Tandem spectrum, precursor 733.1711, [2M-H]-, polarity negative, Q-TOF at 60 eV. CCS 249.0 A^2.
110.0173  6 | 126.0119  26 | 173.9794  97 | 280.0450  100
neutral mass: 367.0890
formula: C17H18FNO5S
groups: carboxylic acid; aniline nitrogen; sulfonamide; benzene ring; aryl fluoride
smiles: CN(c1ccccc1)S(=O)(=O)c1ccc(OCCCC(=O)O)c(F)c1
